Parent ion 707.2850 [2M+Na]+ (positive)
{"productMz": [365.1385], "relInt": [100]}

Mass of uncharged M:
342.1481
What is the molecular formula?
C21H18N4O
Annotated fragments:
365.1385 C21H18N4NaO+
Instrument:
Bruker timsTOF Pro 2
CE:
40 eV
CCS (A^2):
259.3
